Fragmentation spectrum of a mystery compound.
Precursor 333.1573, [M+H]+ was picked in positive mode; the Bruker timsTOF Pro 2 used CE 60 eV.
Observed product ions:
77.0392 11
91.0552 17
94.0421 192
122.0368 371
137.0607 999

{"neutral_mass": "332.1485", "precursor_ion": "C16H21N4O4+", "fragments": "137.0607 C8H9O2+; 122.0368 C5H4N3O+", "formula": "C16H20N4O4", "rdbe": "9", "groups": "amide; methoxy; benzene ring; pyrazole", "name": "2-(2-methoxy-4-{[2-(4-methyl-1H-pyrazol-1-yl)acetamido]methyl}phenoxy)acetamide", "smiles": "COc1cc(CNC(=O)Cn2cc(C)cn2)ccc1OCC(N)=O"}
